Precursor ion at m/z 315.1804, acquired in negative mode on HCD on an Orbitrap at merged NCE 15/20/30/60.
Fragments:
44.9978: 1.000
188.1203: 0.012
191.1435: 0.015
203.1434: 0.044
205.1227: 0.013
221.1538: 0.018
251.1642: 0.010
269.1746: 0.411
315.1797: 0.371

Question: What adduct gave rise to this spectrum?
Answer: [M+HCOO]-
Question: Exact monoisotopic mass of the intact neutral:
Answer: 270.1831
Question: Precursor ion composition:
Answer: C16H27O6-
Question: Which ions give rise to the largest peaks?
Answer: 269.1746 C15H25O4-; 203.1434 C14H19O-
Question: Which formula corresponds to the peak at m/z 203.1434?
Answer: C14H19O-
Question: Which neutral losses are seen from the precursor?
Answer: CH2O2 (formic acid from the adduct) to 269.1746
Question: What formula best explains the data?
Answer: C15H26O4
Question: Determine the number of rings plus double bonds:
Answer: 3
Question: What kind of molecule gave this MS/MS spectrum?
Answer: Alcohols and polyols
Question: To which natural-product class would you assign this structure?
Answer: Terpenoids; Sesquiterpenoids; Drimane sesquiterpenoids
Question: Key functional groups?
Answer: alcohol
Question: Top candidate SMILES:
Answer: CC1(C)CCCC2(C)C1C(O)C=C(CO)C2(O)CO
Question: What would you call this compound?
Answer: 12-Hydroxy-6-epi-albrassitriol
